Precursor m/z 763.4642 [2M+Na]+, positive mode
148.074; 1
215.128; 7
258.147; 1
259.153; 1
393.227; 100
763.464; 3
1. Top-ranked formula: C21H30N4O2
2. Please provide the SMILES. Cc1cc(C)c(OCC(=O)N2CCCC(Cn3nc(C)nc3C)C2)c(C)c1
3. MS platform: Bruker timsTOF Pro 2
4. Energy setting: stepped 20/40/60 eV
5. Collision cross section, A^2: 274.2
